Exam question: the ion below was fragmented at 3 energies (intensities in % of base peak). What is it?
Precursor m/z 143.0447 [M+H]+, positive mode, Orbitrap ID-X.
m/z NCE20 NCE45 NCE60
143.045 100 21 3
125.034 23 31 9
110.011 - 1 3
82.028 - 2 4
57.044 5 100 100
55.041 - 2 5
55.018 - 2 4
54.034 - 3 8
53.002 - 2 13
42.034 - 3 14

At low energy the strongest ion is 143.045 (C5H7N2O3+), but at high energy 57.044 (C2H5N2+) outgrows it.
Question: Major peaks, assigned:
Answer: 125.034 C5H5N2O2+, 57.044 C2H5N2+
Question: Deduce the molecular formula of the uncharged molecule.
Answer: C5H6N2O3
Question: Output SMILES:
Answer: Cn1[nH]cc(C(=O)O)c1=O
